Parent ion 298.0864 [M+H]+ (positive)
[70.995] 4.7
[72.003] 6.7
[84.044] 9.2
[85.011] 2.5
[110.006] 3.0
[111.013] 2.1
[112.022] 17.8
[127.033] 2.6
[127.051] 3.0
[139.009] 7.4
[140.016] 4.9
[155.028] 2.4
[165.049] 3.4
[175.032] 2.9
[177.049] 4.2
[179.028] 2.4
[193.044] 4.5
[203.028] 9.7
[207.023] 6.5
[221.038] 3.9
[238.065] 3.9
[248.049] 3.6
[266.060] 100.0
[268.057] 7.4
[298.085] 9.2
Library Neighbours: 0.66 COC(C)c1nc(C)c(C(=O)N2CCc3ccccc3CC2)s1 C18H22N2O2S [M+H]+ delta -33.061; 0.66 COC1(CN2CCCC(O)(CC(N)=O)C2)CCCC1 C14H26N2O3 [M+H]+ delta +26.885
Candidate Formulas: C12H15N3O4S (+2.7 ppm), C15H12ClN5 (+3.4 ppm), C11H20ClNO4S (-3.5 ppm), C9H19N3O4S2 (-8.7 ppm); 43 CHNOPSFCl formulas within 10 ppm
Formula: C12H15N3O4S
Precursor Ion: C12H16N3O4S+
Rdbe: 7
Smiles: C1(=O)CCC(NC(=O)c2sc(COC)nc2C)C(=O)N1
Instrument: Bruker timsTOF Pro 2
Collision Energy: stepped 20/40/60 eV
Ccs: 170.4
